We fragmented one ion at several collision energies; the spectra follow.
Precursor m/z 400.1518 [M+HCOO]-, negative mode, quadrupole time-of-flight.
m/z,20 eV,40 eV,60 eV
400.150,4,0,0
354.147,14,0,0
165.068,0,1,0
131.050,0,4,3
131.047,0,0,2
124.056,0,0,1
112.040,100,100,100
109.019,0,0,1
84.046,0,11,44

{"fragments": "354.147 C19H20N3O4-; 112.040 C5H6NO2-; 84.046 C4H6NO-", "formula": "C19H21N3O4", "smiles": "CNC(=O)C1CC(=O)N(C2CN(C(=O)c3cc4cc(C)ccc4o3)C2)C1"}
